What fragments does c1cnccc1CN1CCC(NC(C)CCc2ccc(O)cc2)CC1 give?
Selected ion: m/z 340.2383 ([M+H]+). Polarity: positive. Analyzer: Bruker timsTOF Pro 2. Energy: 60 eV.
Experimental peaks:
<5%: 77.039 / 80.049 / 94.064 / 107.061 / 117.058 / 130.066
5-30%: 65.039 / 106.065 / 107.049 / 119.061 / 121.076 / 175.124
>30%: 92.050
CCS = 177.8
